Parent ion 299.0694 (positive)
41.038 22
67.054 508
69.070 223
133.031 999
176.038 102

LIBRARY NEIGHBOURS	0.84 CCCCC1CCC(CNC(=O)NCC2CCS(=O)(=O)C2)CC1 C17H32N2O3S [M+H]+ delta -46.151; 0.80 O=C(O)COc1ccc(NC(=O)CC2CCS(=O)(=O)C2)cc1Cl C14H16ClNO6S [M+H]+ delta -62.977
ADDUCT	[M+H]+
FORMULA	C12H14N2O5S
FRAGMENTS	176.038 C6H10NO3S+; 133.031 C5H9O2S+; 69.070 C5H9+; 67.054 C5H7+
GROUPS	carboxylic acid; amide; sulfone; pyridine
SMILES	O=C(NC1CCCS(=O)(=O)C1)c1ccc(C(=O)O)nc1
NAME	5-[(1,1-dioxo-1lambda6-thian-3-yl)carbamoyl]pyridine-2-carboxylic acid
INSTRUMENT	Orbitrap ID-X
COLLISION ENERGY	NCE 60
